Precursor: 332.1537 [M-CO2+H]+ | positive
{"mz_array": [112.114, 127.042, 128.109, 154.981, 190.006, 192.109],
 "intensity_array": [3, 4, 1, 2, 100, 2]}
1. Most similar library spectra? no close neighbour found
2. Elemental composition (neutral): C19H22ClN3O3
3. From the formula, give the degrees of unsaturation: 10
4. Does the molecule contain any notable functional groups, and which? carboxylic acid; amide; tertiary amine; benzene ring; pyridine; aryl chloride
5. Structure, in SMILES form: CN(CC(=O)O)C1CCCN(C(=O)c2ccc(Cl)c3cccnc23)CC1
6. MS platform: Bruker timsTOF Pro 2
7. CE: 40 eV
